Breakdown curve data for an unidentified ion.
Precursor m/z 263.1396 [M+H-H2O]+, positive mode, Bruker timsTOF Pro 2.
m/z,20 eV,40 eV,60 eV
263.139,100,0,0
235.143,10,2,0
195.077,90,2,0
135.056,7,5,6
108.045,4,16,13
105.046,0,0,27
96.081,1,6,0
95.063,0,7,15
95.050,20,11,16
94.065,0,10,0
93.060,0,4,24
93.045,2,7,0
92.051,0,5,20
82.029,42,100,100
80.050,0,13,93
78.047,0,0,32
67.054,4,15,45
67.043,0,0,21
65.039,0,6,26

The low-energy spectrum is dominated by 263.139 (C14H19N2O3+), the high-energy spectrum by 82.029 (C4H4NO+).
fragments: 235.143 C13H19N2O2+; 195.077 C9H11N2O3+; 108.045 C6H6NO+; 105.046 C6H5N2+; 95.063 C5H7N2+; 95.050 C6H7O+; 94.065 C6H8N+; 93.060 C6H7N+
formula: C14H20N2O4
smiles: COCc1cc(C2CN(C(=O)C(C)(O)C3CC3)C2)no1
name: 2-cyclopropyl-2-hydroxy-1-{3-[5-(methoxymethyl)-1,2-oxazol-3-yl]azetidin-1-yl}propan-1-one
